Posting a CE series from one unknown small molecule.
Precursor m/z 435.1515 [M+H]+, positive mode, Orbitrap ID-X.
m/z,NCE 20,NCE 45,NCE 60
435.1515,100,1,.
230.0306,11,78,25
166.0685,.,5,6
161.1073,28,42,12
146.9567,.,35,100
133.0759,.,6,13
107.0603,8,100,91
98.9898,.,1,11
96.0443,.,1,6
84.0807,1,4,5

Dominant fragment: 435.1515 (C20H27N4O3S2+) at low energy, 146.9567 (C4H3O2S2+) at high energy.
Note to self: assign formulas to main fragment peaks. 230.0306 C9H12NO2S2+, 161.1073 C10H13N2+, 146.9567 C4H3O2S2+, 133.0759 C8H9N2+, 107.0603 C6H7N2+. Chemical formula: C20H26N4O3S2. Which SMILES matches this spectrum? O=C(NC1CCN(c2ccccn2)CC1)C1CCCCN1S(=O)(=O)c1cccs1.
